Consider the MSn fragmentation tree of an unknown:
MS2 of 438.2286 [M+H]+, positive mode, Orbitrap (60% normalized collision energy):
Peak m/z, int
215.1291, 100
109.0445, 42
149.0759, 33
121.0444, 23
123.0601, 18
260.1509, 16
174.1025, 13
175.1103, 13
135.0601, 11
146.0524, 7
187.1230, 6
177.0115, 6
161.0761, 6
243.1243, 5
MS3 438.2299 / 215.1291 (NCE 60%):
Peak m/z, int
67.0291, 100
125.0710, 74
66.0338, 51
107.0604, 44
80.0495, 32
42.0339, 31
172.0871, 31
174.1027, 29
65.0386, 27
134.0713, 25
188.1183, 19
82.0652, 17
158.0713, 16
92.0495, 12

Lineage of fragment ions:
C24H29FN5O2+, minus C12H14FNO2 gives C12H15N4+
What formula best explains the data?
C24H28FN5O2
Proposed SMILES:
Cc1cc(C)nc(-n2nc(C)c(CC(=O)NC3(c4ccc(F)cc4)CCOCC3)c2C)n1
